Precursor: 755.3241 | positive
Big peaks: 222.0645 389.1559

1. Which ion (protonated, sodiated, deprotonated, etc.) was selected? [2M+Na]+
2. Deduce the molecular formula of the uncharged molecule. C18H21F3N4O
3. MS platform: Bruker timsTOF Pro 2
4. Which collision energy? 60 eV
5. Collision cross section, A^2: 259.6
